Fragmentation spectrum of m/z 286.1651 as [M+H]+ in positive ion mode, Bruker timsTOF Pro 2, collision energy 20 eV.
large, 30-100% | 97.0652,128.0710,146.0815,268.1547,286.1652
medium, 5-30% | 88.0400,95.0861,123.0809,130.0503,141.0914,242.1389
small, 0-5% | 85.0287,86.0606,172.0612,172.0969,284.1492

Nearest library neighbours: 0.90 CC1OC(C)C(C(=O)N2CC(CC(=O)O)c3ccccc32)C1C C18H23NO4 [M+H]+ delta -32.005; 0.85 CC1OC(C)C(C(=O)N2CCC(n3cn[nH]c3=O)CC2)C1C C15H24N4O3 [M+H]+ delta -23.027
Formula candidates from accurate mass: C14H23NO5 (+0.7 ppm), C15H27NS2 (-2.3 ppm), C15H19N5O (-4.0 ppm), C12H20FN5O2 (-8.0 ppm); 14 CHNOPSFCl formulas within 10 ppm
Molecular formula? C14H23NO5
Precursor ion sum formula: C14H24NO5+
Detected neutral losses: H2O (water) to 268.1547
Report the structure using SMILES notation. CC1OC(C)C(C(=O)N2CCOC(CC(=O)O)C2)C1C
Best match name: 2-[4-(2,4,5-trimethyloxolane-3-carbonyl)morpholin-2-yl]acetic acid
